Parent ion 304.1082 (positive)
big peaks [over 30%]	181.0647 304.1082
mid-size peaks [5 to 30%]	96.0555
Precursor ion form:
[M+H]+
Empirical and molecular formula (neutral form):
C18H13N3O2
DBE:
14
What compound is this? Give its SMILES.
O=C(Nc1ncccn1)C1c2ccccc2Oc2ccccc21
Name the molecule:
N-pyrimidin-2-yl-9H-xanthene-9-carboxamide
Which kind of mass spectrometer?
Orbitrap ID-X
Collision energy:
NCE 20%
